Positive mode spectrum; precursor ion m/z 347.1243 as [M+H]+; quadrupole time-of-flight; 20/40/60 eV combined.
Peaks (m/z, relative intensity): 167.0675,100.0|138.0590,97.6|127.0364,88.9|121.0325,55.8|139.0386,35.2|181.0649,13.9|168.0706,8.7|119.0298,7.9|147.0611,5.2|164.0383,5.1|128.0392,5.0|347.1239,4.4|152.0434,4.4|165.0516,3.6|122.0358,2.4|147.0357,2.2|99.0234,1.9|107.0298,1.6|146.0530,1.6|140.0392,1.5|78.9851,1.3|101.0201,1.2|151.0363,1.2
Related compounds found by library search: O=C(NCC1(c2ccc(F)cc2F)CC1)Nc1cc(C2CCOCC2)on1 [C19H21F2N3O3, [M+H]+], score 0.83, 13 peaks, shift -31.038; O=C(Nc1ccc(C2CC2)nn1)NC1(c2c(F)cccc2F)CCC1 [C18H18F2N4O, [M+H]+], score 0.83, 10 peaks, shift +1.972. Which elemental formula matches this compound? C15H20F2N2O3S. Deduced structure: CS(=O)(=O)CCCNC(=O)NC1(c2ccc(F)cc2F)CCC1.
